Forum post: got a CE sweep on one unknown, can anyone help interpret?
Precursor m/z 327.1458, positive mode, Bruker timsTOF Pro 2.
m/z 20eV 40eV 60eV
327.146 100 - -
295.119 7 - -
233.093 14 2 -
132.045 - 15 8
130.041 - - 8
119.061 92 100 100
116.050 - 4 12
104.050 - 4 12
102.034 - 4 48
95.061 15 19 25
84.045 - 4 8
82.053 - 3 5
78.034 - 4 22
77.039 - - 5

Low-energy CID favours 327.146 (C17H19N4O3+), whereas high-energy CID favours 119.061 (C7H7N2+).
{"adduct": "[M+H]+", "fragments": "233.093 C12H13N2O3+; 132.045 C8H6NO+; 119.061 C7H7N2+; 116.050 C8H6N+; 104.050 C7H6N+; 102.034 C7H4N+; 95.061 C5H7N2+; 78.034 C5H4N+", "formula": "C17H18N4O3", "smiles": "COC1CC(c2ncc[nH]2)N(C(=O)COc2ccc(C#N)cc2)C1"}
